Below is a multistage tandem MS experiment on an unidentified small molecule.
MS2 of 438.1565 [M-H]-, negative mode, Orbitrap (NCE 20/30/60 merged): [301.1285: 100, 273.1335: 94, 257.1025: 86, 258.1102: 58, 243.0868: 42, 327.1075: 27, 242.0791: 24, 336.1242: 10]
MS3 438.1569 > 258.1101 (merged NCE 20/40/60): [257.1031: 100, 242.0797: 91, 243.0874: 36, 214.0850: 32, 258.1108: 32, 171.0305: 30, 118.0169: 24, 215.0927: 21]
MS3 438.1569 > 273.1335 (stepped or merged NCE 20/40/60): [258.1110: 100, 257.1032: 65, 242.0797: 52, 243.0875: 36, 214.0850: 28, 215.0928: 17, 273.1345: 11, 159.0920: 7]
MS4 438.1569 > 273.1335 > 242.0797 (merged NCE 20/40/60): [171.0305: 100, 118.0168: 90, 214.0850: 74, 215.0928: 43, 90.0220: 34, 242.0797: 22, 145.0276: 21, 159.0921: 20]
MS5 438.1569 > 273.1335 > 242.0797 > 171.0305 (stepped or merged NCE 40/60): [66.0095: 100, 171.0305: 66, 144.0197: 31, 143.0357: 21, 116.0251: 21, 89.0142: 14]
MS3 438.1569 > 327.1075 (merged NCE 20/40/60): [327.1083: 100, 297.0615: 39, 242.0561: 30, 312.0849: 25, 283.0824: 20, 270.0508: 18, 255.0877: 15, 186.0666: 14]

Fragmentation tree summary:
C22H21FN5O4- -(C8H4FNO2)-> C14H17N4O2- -(C2H7)-> C12H10N4O2-
formula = C22H22FN5O4
smiles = CCCc1nc2c3cc(OC)c(OC)cc3n(CC(=O)Nc3ccc(F)cc3)c(=O)n2n1
